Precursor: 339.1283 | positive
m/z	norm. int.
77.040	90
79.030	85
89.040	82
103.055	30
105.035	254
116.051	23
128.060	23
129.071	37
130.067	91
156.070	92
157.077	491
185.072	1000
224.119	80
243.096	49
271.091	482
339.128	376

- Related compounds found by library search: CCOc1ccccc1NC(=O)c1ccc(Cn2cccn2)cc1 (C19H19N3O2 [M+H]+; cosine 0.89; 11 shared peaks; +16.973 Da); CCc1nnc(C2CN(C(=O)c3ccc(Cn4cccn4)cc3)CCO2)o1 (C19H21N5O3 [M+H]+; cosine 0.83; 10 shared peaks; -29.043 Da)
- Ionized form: [M+H]+
- Possible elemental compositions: C15H25ClFO3P (-1.1 ppm), C18H18N4OS (+2.6 ppm), C7H18ClF3N8O2 (+5.0 ppm), C11H20F5N2O2P (+8.2 ppm), C18H15FN4O2 (+9.2 ppm); 71 CHNOPSFCl formulas within 10 ppm
- Formula: C18H18N4OS
- Which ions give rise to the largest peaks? 271.091 C15H15N2OS+; 185.072 C11H9N2O+; 157.077 C10H9N2+
- If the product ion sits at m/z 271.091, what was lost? C3H4N2
- Do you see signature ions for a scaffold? 105.035 = benzoyl; 77.040 = phenyl
- Molecular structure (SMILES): Cc1csc(N(C(=O)c2ccc(Cn3cccn3)cc2)C2CC2)n1
- Compound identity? N-cyclopropyl-N-(4-methyl-1,3-thiazol-2-yl)-4-[(1H-pyrazol-1-yl)methyl]benzamide
- Instrument: Bruker timsTOF Pro 2
- Collision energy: stepped 20/40/60 eV
- CCS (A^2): 182.5
